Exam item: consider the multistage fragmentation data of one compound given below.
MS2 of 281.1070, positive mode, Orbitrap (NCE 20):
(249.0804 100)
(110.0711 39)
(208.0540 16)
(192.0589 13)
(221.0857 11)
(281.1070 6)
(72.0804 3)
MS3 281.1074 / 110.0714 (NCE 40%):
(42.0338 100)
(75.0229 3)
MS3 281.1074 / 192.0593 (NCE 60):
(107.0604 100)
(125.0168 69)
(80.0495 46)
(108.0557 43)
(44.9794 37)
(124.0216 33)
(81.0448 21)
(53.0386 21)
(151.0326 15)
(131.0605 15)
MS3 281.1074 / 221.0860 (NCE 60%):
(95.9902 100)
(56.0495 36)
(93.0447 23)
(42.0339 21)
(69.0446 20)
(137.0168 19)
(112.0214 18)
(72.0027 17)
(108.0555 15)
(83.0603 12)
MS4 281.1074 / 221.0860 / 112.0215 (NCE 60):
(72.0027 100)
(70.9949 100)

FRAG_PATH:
C12H17N4O2S+, minus C7H9NO2S gives C5H8N3+
C12H17N4O2S+, minus C2H4O2 gives C10H13N4S+, minus C5H7N3 gives C5H6NS+
adduct: [M+H]+
formula: C12H16N4O2S
smiles: COCc1nc(C)c(C(=O)N(C)c2cnn(C)c2)s1
